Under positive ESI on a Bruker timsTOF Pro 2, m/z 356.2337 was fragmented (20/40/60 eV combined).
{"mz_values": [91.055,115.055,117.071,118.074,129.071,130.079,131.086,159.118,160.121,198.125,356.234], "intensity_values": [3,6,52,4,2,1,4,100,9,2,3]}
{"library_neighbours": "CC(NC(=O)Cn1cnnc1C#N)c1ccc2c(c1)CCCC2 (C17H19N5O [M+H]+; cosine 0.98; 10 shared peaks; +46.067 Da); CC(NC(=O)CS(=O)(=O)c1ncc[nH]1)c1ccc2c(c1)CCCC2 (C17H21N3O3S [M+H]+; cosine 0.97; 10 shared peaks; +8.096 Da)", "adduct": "[M+H]+", "candidate_formulas": "C21H29N3O2 (+1.3 ppm), C18H33ClF3N (+3.0 ppm), C15H31F2N3O4 (-5.2 ppm), C15H34ClN3O4 (+7.4 ppm), C19H28F3N3 (+8.1 ppm); 30 CHNOPSFCl formulas within 10 ppm", "formula": "C21H29N3O2", "diagnostic_ions": "91.055 = benzyl/tropylium", "smiles": "CC(C)c1noc(CCCC(=O)NC2c3ccccc3CCC2(C)C)n1"}
